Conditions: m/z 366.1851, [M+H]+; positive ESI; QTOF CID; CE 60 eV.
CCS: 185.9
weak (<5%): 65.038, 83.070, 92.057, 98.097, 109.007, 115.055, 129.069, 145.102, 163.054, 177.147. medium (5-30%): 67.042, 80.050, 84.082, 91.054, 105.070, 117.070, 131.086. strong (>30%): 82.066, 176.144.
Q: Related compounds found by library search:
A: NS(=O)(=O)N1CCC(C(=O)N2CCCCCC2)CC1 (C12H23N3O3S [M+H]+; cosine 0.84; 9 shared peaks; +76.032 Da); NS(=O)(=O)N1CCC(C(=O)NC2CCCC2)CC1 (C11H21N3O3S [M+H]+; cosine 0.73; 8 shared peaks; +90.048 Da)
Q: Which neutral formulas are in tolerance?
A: C18H27N3O3S (+1.4 ppm), C16H32NO4PS (-3.1 ppm), C13H27F4N3O2S (+5.0 ppm); 53 CHNOPSFCl formulas within 10 ppm
Q: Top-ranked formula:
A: C18H27N3O3S
Q: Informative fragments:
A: 91.054 = benzyl/tropylium; 84.082 = tetrahydropyridinium (piperidine type)
Q: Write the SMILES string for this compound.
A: NS(=O)(=O)N1CCC(C(=O)N2CCCC(c3ccccc3)CC2)CC1
